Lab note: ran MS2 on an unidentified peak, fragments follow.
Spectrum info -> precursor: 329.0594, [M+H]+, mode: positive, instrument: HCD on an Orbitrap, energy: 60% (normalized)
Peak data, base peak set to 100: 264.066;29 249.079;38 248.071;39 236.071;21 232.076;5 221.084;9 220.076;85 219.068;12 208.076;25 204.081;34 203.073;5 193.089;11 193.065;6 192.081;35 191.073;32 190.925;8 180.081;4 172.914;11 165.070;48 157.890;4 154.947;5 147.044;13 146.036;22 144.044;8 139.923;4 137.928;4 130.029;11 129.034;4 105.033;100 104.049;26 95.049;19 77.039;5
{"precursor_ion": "C16H13N2O4S+", "diagnostic_ions": "105.033 = benzoyl", "formula": "C16H12N2O4S", "rdbe": "12", "class": "Naphthalenes / Naphthoquinones", "groups": "ketone, aniline nitrogen, sulfonamide, benzene ring", "smiles": "NS(=O)(=O)c1ccc(NC2=CC(=O)c3ccccc3C2=O)cc1"}
